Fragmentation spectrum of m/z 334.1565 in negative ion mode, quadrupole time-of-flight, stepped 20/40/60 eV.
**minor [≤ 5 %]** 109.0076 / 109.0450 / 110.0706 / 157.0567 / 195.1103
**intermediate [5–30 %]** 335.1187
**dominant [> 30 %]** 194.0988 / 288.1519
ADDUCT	[M+HCOO]-
CANDIDATE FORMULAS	C19H19N3 (+1.4 ppm), C16H20FN3O (-2.6 ppm), C8H21F2N5O4 (+7.4 ppm); 13 CHNOPSFCl formulas within 10 ppm
FORMULA	C16H20FN3O
RDBE	8
SMILES	Cc1c[nH]c(CNC(=O)CC(C)Cc2cccc(F)c2)n1
